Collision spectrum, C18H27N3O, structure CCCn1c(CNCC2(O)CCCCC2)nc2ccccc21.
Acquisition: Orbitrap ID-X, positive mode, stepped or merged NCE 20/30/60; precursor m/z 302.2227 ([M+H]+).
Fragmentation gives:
**5-30%** 95.0853 [C7H11+], 119.0601 [C7H7N2+], 123.0916, 132.0680 [C8H8N2+], 145.0759 [C9H9N2+], 156.1383, 161.1073 [C10H13N2+]
**above 30% of base peak** 173.1074 [C11H13N2+], 284.2127 [C18H26N3+], 302.2234 [C18H28N3O+]
